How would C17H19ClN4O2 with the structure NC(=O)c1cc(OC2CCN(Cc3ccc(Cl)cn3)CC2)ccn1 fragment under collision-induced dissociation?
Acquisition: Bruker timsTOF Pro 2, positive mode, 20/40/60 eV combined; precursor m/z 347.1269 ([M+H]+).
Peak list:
mz  I  label
209.085  100  C11H14ClN2+
126.011  40  C6H5ClN+
155.038  20  C7H8ClN2+
90.034  5  C6H4N+
347.127  5  C17H20ClN4O2+
99.000  4
83.073  3  C5H9N+
